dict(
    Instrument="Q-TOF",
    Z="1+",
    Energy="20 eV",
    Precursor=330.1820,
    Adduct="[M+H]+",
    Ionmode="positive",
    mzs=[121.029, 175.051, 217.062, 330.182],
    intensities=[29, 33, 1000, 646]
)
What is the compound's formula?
C18H23N3O3
Exercise: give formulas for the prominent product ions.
217.062 C11H9N2O3+; 175.051 C9H7N2O2+
What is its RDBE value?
9
Please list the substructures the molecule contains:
amide, benzene ring, piperidine
SMILES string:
c1cccc(OCc2noc(C)n2)c1C(=O)N1CCCC(CC)C1
Exam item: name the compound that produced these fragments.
3-ethyl-1-{2-[(5-methyl-1,2,4-oxadiazol-3-yl)methoxy]benzoyl}piperidine
